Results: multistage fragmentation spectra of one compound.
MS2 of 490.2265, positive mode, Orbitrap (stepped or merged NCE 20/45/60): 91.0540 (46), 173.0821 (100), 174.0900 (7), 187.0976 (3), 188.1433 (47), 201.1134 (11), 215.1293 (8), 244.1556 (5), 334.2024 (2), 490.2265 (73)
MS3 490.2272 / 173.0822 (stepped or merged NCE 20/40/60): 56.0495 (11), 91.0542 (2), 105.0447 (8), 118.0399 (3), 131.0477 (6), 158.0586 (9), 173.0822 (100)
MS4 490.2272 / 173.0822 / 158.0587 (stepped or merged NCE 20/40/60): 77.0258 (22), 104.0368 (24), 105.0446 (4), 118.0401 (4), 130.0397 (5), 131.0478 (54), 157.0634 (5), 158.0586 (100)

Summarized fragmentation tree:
C27H32N5O2S+, minus C18H23NO2S gives C9H9N4+, minus CH3 gives C8H6N4+
Question: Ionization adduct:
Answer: [M+H]+
Question: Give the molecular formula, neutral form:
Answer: C27H31N5O2S
Question: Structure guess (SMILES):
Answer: N1(Cc2ccccc2)CCC(C)C(N(C)c2ncnc3c2ccn3S(=O)(=O)c2ccc(C)cc2)C1
